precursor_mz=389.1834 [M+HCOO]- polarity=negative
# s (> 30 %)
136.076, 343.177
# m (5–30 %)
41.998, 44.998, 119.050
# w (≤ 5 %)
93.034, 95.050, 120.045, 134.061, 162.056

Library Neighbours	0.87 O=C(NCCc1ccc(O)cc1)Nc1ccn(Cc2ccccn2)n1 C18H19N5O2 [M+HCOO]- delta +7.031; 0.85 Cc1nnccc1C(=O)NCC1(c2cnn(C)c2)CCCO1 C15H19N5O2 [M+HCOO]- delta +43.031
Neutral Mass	344.1848
Formula	C18H24N4O3
Precursor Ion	C19H25N4O5-
Fragments	343.177 C18H23N4O3-, 136.076 C8H10NO-, 119.050 C8H7O-
Rdbe	9
Smiles	Cc1c(C2OCCC2NC(=O)NC(C)c2cccc(O)c2)cnn1C
Instrument	Orbitrap ID-X, MSn scans merged into one pseudo-MS2
Collision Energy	stepped or merged NCE 15/20/40/60
